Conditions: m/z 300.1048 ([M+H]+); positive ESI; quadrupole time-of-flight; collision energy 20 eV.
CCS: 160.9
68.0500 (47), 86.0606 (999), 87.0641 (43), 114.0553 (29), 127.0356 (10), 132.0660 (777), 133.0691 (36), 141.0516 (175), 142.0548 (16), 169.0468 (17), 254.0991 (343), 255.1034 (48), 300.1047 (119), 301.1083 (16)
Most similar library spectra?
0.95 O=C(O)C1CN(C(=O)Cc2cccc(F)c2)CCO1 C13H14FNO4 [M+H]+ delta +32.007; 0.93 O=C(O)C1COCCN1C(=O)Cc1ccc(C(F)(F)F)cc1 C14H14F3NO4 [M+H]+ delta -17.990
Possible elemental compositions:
C9H13N7O5 (-1.0 ppm), C14H15F2NO4 (+2.0 ppm), C12H12F3N5O (-6.3 ppm), C11H19F2NO4S (-9.2 ppm); 38 CHNOPSFCl formulas within 10 ppm
Formula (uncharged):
C14H15F2NO4
Formula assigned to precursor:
C14H16F2NO4+
Can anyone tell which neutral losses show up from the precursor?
CH2O2 (formic acid (or H2O + CO)) to 254.0991
Which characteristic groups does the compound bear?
carboxylic acid; amide; alcohol; benzene ring; pyrrolidine; aryl fluoride
Elucidated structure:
O=C(O)C1CC(O)CN1C(=O)CCc1ccc(F)c(F)c1
Name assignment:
1-[3-(3,4-difluorophenyl)propanoyl]-4-hydroxypyrrolidine-2-carboxylic acid
